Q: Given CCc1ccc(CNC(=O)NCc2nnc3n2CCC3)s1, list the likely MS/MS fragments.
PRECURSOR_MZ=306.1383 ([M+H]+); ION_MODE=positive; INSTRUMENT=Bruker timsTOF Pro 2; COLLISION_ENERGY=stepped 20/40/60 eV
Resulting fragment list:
(79.054 3) (81.070 4) (82.040 2) (91.054 25) (93.060 2) (97.011 13) (110.019 15) (110.072 20) (122.072 61) (125.043 100) (139.099 65) (165.078 44) (182.105 39) (194.105 3) (306.139 14)
CCS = 173.6
